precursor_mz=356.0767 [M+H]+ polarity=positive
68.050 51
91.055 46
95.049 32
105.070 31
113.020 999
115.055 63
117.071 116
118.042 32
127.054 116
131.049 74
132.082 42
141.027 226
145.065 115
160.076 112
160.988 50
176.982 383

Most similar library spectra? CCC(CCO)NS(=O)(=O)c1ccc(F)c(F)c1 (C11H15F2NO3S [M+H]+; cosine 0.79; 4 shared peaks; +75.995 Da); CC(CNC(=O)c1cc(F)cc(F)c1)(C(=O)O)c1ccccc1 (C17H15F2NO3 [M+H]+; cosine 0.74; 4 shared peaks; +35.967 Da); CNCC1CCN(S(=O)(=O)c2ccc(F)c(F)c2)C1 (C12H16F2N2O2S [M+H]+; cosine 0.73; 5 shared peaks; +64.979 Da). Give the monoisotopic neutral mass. 355.0690. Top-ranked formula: C16H15F2NO4S. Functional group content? alcohol; sulfonamide; benzene ring; pyrrolidine; aryl fluoride. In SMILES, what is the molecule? O=S(=O)(c1ccc(F)c(F)c1)N1CC(O)C(Oc2ccccc2)C1. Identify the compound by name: rac-(3R,4R)-1-(3,4-difluorobenzenesulfonyl)-4-phenoxypyrrolidin-3-ol. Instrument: Bruker timsTOF Pro 2. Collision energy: 40 eV. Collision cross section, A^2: 172.8.
